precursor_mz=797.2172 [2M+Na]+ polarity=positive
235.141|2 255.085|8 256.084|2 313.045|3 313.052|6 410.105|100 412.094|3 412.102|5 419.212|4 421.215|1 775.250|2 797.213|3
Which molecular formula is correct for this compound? C20H21NO5S. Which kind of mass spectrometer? Bruker timsTOF Pro 2. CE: stepped 20/40/60 eV. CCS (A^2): 277.1.
